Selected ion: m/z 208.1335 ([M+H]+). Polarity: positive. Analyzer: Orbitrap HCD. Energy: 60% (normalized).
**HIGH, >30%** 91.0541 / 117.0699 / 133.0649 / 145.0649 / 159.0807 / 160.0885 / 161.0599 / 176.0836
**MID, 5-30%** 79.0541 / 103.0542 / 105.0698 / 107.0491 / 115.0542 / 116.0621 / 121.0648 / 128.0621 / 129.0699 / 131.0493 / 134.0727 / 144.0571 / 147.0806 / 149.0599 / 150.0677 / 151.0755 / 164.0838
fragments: 176.0836 C11H12O2+; 161.0599 C10H9O2+; 160.0885 C11H12O+; 145.0649 C10H9O+; 117.0699 C9H9+
formula: C12H17NO2
rdbe: 5
groups: methoxy; secondary amine; benzene ring
name: Salsolidine
smiles: COc1cc2c(cc1OC)C(C)NCC2
